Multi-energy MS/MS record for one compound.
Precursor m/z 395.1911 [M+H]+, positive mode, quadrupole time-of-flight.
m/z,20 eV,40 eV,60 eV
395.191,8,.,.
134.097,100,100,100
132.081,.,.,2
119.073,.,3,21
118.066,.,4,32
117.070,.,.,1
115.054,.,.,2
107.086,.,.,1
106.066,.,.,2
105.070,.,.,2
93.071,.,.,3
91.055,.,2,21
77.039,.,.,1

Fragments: 134.097 C9H12N+, 119.073 C8H9N+, 118.066 C8H8N+, 91.055 C7H7+
Formula: C22H26N4OS
Smiles: CN(Cc1csc(CNC(=O)c2ccccc2)n1)Cc1ccccc1N(C)C
Name: N-({4-[({[2-(dimethylamino)phenyl]methyl}(methyl)amino)methyl]-1,3-thiazol-2-yl}methyl)benzamide
